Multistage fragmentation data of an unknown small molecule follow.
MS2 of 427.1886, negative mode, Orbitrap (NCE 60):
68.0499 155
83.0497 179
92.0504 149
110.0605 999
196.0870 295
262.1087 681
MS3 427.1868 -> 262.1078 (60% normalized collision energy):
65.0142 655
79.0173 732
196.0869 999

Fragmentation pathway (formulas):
C24H23N6O2- -(C9H11NO2)-> C15H12N5-
How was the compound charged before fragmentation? [M-H]-. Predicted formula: C24H24N6O2. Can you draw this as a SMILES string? Cc1ccc(CNC(=O)CCc2nnc3c4cc(-c5ccc(C)c(C)c5)nn4ccn23)o1.
